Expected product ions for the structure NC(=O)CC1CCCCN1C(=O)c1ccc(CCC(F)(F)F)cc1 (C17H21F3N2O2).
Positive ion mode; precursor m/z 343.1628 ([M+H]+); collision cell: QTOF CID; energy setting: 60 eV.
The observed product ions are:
strong (>30%): 109.045 201.054 [C10H8F3O+]
medium (5-30%): 173.058 [C9H8F3+]
weak (<5%): 83.030 84.081 [C5H10N+] 133.046
